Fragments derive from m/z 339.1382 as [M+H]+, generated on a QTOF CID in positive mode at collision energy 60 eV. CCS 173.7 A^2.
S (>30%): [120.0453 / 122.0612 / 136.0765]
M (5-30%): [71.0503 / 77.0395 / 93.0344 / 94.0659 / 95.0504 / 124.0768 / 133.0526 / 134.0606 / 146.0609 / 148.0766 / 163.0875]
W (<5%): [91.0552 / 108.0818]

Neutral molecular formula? C16H22N2O4S. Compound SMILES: CS(=O)(=O)C1(C(=O)N2CCN(c3ccccc3O)CC2)CCC1.
